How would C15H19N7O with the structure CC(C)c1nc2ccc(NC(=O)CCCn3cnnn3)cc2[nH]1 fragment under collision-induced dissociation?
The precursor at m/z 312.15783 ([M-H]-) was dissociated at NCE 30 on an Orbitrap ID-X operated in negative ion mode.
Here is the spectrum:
41.01400	26
69.02040	3
109.04008	26
131.04805	11
174.10272	100
200.08188	14
242.12885	57
284.15062	43
312.15748	11
